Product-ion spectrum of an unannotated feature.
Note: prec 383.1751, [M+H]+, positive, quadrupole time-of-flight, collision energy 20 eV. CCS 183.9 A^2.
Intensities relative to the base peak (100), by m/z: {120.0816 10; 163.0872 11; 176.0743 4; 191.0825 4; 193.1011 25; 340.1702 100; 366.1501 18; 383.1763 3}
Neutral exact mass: 382.1675. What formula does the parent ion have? C17H27N4O4S+. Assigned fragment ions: 366.1501 C17H24N3O4S+; 340.1702 C16H26N3O3S+; 163.0872 C9H11N2O+. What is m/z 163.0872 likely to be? C9H11N2O+. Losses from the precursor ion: H3N (ammonia) to 366.1501, CHNO (isocyanic acid) to 340.1702. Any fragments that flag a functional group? 120.0816 = phenylalanine immonium. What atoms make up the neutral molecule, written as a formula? C17H26N4O4S. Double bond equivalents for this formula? 7. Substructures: amide, sulfonamide, urea, benzene ring, piperidine. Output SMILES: CCS(=O)(=O)N1CCC(NC(=O)C(Cc2ccccc2)NC(N)=O)CC1. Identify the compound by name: 2-(carbamoylamino)-N-[1-(ethanesulfonyl)piperidin-4-yl]-3-phenylpropanamide.
